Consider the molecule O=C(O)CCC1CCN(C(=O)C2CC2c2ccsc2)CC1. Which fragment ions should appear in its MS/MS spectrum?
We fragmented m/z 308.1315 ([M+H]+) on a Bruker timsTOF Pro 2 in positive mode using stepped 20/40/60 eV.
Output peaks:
ABUNDANT (above 30% of base peak) at m/z 123.0267 140.1071 151.0215 158.1180 308.1320.
LESS ABUNDANT (5-30%) at m/z 77.0384 79.0542 81.0697 95.0859 107.0496 122.0969 133.0113 138.0916 184.0971 196.1342.
CCS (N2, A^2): 175.9
